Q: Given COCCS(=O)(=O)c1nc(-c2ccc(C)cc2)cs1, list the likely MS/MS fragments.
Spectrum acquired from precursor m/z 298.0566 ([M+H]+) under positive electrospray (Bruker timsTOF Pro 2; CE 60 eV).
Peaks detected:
|mz|Abund|Ion|
|:-:|:-:|:-:|
|159.0143|100||
|115.0548|27||
|147.0270|24||
|134.0191|23||
|172.0220|16|C10H6NS+|
|105.0703|16||
|103.0546|12||
|114.0341|9||
|174.0370|6|C10H8NS+|
|161.0111|6||
|149.0414|6||
|158.0068|5|C9H4NS+|
|130.0657|5||
|176.0535|4|C10H10NS+|
|91.0543|4|C7H7+|
|140.0500|4||
Ion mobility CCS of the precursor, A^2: 162.9
